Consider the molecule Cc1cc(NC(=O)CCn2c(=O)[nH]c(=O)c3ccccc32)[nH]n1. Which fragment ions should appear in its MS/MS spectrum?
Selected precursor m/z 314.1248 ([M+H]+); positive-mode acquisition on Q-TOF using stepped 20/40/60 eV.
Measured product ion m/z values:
[98.0718, 82.0](C4H8N3+) [132.0434, 68.1] [133.0502, 100.0] [163.0503, 82.9](C8H7N2O2+) [175.0100, 7.0] [175.0493, 63.1](C9H7N2O2+) [200.0226, 4.1] [217.0668, 35.1] [268.0578, 11.7]
